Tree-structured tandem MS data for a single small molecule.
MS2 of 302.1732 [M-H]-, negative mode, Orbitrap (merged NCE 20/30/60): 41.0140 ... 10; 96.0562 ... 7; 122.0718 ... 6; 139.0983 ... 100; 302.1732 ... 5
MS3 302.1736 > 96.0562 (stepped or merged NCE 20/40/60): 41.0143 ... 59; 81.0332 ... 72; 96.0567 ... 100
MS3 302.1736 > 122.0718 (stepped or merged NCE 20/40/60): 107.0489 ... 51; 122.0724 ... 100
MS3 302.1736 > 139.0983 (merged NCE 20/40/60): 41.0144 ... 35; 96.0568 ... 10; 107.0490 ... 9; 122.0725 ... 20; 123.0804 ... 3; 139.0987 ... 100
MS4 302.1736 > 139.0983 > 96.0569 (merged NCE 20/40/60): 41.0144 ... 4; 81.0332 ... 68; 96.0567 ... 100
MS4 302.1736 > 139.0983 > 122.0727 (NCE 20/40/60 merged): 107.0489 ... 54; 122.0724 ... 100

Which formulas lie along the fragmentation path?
C14H20N7O- -(C10H14N4O)-> C4H6N3-
C14H20N7O- -(C8H12N4O)-> C6H8N3-
C14H20N7O- -(C8H9N3O)-> C6H11N4- -(C2H5N)-> C4H6N3-
C14H20N7O- -(C8H9N3O)-> C6H11N4- -(H3N)-> C6H8N3-
formula: C14H21N7O
smiles: CCc1nc(C(C)NC(=O)NC2CCCc3cn[nH]c32)n[nH]1
